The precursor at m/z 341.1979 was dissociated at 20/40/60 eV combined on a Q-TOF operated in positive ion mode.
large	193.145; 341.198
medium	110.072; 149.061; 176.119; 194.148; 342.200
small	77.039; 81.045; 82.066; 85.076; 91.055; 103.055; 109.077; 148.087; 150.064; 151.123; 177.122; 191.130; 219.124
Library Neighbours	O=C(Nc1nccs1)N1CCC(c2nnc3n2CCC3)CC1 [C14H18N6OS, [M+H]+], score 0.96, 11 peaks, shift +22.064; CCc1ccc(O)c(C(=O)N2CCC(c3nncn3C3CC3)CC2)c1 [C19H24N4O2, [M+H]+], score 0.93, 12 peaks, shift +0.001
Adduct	[M+H]+
Neutral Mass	340.1899
Formula	C19H24N4O2
Fragments	193.145 C10H17N4+; 176.119 C10H14N3+; 149.061 C9H9O2+; 110.072 C5H8N3+; 82.066 C5H8N+
Smiles	CCc1ccc(O)c(C(=O)N2CCC(c3nnc4n3CCC4)CC2)c1
